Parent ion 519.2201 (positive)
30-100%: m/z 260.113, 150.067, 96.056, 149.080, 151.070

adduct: [2M+H]+
formula: C12H13N5O2
precursor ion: C24H27N10O4+
fragments: 260.113 C12H14N5O2+, 150.067 C7H8N3O+, 96.056 C4H6N3+
smiles: [nH]1cc(N2CC(c3nc(C4CC4)no3)CC2=O)cn1
instrument: Bruker timsTOF Pro 2
collision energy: 60 eV
ccs: 226.0
